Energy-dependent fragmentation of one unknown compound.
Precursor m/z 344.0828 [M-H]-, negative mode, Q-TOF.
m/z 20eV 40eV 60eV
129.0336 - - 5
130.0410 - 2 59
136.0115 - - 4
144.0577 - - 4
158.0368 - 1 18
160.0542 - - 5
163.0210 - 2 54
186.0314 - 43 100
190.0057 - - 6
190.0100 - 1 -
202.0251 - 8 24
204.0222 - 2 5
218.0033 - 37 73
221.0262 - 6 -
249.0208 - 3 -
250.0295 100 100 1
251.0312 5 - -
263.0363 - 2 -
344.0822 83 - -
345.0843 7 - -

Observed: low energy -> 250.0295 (C10H8N3O3S-) base peak; high energy -> 186.0314 (C9H4N3O2-) base peak.
Product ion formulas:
250.0295 C10H8N3O3S-, 218.0033 C9H4N3O2S-, 202.0251 C9H4N3O3-, 186.0314 C9H4N3O2-, 158.0368 C8H4N3O-, 130.0410 C7H4N3-
Give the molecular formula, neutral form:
C15H15N5O3S
Proposed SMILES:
n1cc(CCSc2nc3nc(C)cc(C(=O)OC)c3c(=O)[nH]2)c[nH]1
